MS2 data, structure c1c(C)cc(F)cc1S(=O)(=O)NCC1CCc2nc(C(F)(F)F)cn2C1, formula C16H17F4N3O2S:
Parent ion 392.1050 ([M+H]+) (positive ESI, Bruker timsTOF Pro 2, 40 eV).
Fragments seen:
392.1056 ... 100
374.0981 ... 5
372.0994 ... 51
203.0797 ... 27
202.0334 ... 4
201.0636 ... 3
190.0718 ... 24
190.0597 ... 4
189.0639 ... 24
183.0739 ... 17
173.0073 ... 31
171.0726 ... 3
170.0659 ... 3
164.0563 ... 11
163.0482 ... 6
150.0408 ... 38
149.0327 ... 4
143.0425 ... 3
109.0452 ... 29
70.0653 ... 8
CCS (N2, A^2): 183.8
